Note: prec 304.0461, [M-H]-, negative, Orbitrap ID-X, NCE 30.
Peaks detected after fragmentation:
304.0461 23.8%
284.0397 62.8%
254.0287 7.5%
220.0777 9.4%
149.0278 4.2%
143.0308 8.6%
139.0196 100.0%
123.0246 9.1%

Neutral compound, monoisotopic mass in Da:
305.0533
Which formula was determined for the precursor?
C12H12F2NO4S-
m/z 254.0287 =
C11H9FNO3S-
MolecularFormula:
C12H13F2NO4S
What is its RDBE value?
6
Give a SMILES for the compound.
Cc1cc(F)c(S(=O)(=O)NC(=O)C2(C)COC2)cc1F
